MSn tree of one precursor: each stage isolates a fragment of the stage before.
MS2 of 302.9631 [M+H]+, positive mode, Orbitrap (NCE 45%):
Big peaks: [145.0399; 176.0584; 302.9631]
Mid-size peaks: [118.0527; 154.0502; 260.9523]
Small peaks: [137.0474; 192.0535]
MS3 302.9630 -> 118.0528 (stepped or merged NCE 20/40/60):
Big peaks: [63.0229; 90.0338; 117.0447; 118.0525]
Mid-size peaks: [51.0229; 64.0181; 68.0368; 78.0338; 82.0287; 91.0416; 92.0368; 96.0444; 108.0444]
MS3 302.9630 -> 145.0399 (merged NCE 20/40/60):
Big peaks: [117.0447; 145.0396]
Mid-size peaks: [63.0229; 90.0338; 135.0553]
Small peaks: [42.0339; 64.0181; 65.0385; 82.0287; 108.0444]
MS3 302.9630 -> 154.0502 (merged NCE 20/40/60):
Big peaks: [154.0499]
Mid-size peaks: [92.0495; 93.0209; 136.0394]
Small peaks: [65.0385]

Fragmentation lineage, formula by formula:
C9H8IN2O2+ -(C2H2IO2)-> C7H6N2+
C9H8IN2O2+ -(CH3IO)-> C8H5N2O+
FORMULA: C9H7IN2O2
SMILES: COC(=O)c1ccc2ncc(I)n2c1
